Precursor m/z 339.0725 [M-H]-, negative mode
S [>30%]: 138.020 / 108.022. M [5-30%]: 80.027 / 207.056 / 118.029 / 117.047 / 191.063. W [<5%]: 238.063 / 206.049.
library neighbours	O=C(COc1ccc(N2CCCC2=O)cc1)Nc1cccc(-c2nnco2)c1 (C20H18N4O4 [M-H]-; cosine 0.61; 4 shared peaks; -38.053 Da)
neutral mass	340.0808
formula	C16H12N4O5
fragments	207.056 C13H7N2O-; 138.020 C6H4NO3-; 118.029 C7H4NO-
smiles	O=C(COc1cccc([N+](=O)[O-])c1)Nc1cccc(-c2nnco2)c1
instrument	Bruker timsTOF Pro 2
collision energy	60 eV
ccs	191.6
